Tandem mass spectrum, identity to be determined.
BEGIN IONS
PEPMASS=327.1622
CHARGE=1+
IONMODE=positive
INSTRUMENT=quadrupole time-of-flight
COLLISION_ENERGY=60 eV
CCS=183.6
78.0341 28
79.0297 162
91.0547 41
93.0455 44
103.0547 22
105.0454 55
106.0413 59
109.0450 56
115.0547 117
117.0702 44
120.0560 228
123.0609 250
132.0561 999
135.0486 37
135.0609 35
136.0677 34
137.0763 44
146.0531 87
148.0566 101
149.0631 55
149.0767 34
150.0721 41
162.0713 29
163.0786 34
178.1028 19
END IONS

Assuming [M+H]+, subtracting the adduct gives 327.1622 - 1.0073 = 326.1549 Da for the neutral.
Elemental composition C18H19FN4O (+1.9 ppm, RDBE 11), picked from 40 formulas within 10 ppm.
Candidate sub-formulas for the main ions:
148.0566 C9H7FN+, loss of C9H13N3O
132.0561 C7H6N3+, loss of C11H14FNO
123.0609 C8H8F+, loss of C10H12N4O
120.0560 C6H6N3+, loss of C12H14FNO
115.0547 C9H7+, loss of C9H13FN4O
Identified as Cc1cc(C2CN(Cc3cnc4cnccn34)CCO2)ccc1F (molecular formula C18H19FN4O).
